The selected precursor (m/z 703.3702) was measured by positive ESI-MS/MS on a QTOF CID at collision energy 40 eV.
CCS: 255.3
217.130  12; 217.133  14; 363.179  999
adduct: [2M+Na]+
formula: C19H24N4O2
fragments: 363.179 C19H24N4NaO2+
smiles: O=C1CCCN1C1CCCN(CCc2nc(-c3ccccc3)no2)C1
